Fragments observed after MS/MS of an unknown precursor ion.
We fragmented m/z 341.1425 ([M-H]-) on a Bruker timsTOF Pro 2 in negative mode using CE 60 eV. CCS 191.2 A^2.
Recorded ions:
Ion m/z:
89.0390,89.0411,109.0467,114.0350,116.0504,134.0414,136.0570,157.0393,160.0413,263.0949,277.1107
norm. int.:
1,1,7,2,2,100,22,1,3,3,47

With [M-H]- as the ion type, we get M = 341.1425 + 1.0073 = 342.1498.
Mass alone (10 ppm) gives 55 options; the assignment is C18H19FN4O2, error +1.7 ppm, RDBE 11.
Peak-by-peak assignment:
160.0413 C9H6NO2-, loss of C9H12FN3
136.0570 C8H7FN-, loss of C10H11N3O2
134.0414 C8H5FN-, loss of C10H13N3O2
109.0467 C7H6F-, loss of C11H12N4O2
Give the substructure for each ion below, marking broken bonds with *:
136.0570 *N1CCc2cccc(F)c21
134.0414 *N1CCc2cccc(F)c21
109.0467 *Cc1cccc(F)c1*
Annotation: CC(C)(C)c1ncc(NC(=O)C(=O)N2CCc3cccc(F)c32)cn1, C18H19FN4O2
